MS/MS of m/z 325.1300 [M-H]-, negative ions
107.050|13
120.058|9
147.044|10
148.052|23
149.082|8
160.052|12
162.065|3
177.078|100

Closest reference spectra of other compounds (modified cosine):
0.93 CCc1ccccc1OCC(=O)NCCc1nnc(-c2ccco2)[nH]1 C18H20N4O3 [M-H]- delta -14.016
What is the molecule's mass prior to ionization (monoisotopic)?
326.1379
Formula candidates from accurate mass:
C14H22ClF3N2O (0.0 ppm), C17H18N4O3 (-1.9 ppm), C16H26Cl2F2 (-2.1 ppm), C10H23FN6OS2 (+4.3 ppm), C15H23N2O4P (-7.0 ppm); 47 CHNOPSFCl formulas within 10 ppm
Which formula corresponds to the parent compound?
C17H18N4O3
Which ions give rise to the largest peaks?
177.078 C8H9N4O-; 160.052 C8H6N3O-; 148.052 C7H6N3O-; 147.044 C9H7O2-; 107.050 C7H7O-
Does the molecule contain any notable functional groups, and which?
amide; benzene ring; furan
Give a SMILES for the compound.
Cc1ccc(OCC(=O)NCCc2nnc(-c3ccco3)[nH]2)cc1
Chemical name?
N-{2-[5-(furan-2-yl)-4H-1,2,4-triazol-3-yl]ethyl}-2-(4-methylphenoxy)acetamide
Instrument:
Bruker timsTOF Pro 2
Energy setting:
40 eV
CCS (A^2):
187.5
